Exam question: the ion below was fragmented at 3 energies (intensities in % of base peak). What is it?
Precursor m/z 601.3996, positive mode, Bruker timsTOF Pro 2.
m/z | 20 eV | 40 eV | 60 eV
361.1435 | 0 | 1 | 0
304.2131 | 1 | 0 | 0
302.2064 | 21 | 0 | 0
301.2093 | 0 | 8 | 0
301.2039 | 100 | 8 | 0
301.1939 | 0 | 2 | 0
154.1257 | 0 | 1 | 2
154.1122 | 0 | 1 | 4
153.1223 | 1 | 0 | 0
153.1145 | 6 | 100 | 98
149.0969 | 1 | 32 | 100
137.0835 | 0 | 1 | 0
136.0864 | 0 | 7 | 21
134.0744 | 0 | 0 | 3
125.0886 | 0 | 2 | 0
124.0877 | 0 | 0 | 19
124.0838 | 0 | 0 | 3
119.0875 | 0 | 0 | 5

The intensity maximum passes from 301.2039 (C17H25N4O+) at low energy to 149.0969 (C10H13O+) at high energy.
1. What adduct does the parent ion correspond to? [2M+H]+
2. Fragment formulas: 301.2039 C17H25N4O+, 153.1145 C7H13N4+, 149.0969 C10H13O+, 124.0877 C6H10N3+
3. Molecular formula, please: C17H24N4O
4. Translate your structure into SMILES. C1CC1c1nnc(CNC(C)c2cc(C)ccc2OC)n1C
